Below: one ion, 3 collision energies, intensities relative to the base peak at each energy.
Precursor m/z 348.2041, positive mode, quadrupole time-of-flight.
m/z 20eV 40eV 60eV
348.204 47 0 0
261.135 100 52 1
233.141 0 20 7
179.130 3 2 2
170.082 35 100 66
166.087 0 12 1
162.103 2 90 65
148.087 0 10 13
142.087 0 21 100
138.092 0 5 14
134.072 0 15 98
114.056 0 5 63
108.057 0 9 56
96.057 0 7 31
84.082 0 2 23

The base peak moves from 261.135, C13H17N4O2+, at the lowest energy to 142.087, C7H12NO2+, at the highest.
Question: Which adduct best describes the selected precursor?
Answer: [M+H]+
Question: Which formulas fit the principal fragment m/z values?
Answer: 261.135 C13H17N4O2+, 233.141 C12H17N4O+, 170.082 C8H12NO3+, 166.087 C9H12NO2+, 162.103 C9H12N3+, 148.087 C8H10N3+, 142.087 C7H12NO2+, 138.092 C8H12NO+
Question: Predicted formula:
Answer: C17H25N5O3
Question: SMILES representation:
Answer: O=C(CCC(=O)N1CCC(Nc2cccnn2)CC1)N1CCOCC1
